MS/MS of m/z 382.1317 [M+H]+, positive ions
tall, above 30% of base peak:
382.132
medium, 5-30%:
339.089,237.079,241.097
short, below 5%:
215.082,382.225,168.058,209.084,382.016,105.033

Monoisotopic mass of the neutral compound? 381.1244. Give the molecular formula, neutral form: C21H20ClN3O2. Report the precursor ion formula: C21H21ClN3O2+. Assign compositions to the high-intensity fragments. 339.089 C19H16ClN2O2+, 241.097 C14H13N2O2+, 237.079 C12H14ClN2O+, 215.082 C12H11N2O2+. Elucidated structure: Cc1ccc(Cl)cc1N1CCN(C(=O)c2cc(-c3ccccc3)on2)CC1. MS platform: Orbitrap ID-X. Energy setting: 20% (normalized).
